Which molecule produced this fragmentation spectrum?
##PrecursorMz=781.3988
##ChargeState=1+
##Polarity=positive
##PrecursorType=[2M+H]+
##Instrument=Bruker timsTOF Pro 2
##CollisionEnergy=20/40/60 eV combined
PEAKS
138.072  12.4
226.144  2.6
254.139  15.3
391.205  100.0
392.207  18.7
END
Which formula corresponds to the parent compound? C21H27FN2O4
Which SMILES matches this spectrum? Cc1ccc(N2CC(C(=O)N3CCOCC4(CCOCC4)C3)CC2=O)cc1F
Molecule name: 4-{3,8-dioxa-11-azaspiro[5.6]dodecane-11-carbonyl}-1-(3-fluoro-4-methylphenyl)pyrrolidin-2-one
